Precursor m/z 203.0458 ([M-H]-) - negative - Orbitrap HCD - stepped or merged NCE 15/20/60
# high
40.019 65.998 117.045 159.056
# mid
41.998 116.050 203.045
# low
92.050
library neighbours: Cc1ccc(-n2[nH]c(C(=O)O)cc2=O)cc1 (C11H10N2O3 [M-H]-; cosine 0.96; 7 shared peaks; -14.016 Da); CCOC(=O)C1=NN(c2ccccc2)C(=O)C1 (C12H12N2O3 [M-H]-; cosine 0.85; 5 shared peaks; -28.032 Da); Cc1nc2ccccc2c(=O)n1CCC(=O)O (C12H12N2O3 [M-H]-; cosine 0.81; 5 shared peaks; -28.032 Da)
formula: C10H8N2O3
diagnostic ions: 41.998 = cyanate
smiles: O=C(O)c1cc(=O)n(-c2ccccc2)[nH]1
name: 5-oxo-1-phenyl-2,5-dihydro-1H-pyrazole-3-carboxylic acid
